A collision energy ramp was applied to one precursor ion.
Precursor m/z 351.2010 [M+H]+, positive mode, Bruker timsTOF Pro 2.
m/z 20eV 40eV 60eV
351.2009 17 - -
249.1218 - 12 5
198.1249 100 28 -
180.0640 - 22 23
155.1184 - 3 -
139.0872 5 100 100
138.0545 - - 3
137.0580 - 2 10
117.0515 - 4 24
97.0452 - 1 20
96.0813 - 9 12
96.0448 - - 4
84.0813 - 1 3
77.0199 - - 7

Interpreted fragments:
249.1218 C11H16F3N2O+, 198.1249 C9H16N3O2+, 180.0640 C7H9F3NO+, 137.0580 C6H8F3+, 117.0515 C6H7F2+, 97.0452 C6H6F+, 96.0813 C6H10N+
What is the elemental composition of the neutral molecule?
C15H25F3N4O2
Translate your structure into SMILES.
CNC(=O)CN1CCC(NC(=O)N2CCCC(C(F)(F)F)C2)CC1
